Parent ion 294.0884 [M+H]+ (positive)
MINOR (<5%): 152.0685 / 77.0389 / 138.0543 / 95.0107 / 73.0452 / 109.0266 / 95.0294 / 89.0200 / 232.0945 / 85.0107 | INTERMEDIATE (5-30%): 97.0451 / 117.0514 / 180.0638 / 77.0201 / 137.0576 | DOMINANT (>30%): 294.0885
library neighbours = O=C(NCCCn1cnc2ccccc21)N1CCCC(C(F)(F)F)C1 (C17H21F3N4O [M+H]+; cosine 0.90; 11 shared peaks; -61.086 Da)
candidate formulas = C11H14F3N3OS (+0.5 ppm), C10H13F2N3O5 (-4.1 ppm), C12H15F3NO2P (+6.4 ppm), C7H17ClFN3O6 (+7.3 ppm); 42 CHNOPSFCl formulas within 10 ppm
formula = C11H14F3N3OS
fragments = 180.0638 C7H9F3NO+; 117.0514 C6H7F2+; 97.0451 C6H6F+
groups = amide; piperidine; trifluoromethyl
smiles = CCc1nnsc1C(=O)N1CCCC(C(F)(F)F)C1
instrument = Bruker timsTOF Pro 2
collision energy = 20/40/60 eV combined
ccs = 157.6
